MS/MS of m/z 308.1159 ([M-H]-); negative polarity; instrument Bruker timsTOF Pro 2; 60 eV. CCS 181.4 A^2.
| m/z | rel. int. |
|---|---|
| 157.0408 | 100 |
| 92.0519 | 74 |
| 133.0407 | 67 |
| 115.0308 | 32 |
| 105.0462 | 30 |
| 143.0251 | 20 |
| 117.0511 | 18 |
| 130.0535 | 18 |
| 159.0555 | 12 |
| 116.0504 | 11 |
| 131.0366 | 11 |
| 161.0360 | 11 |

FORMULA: C16H15N5O2
SMILES: Cc1cncc(C(=O)Nc2ccc(-n3cc(CO)nn3)cc2)c1
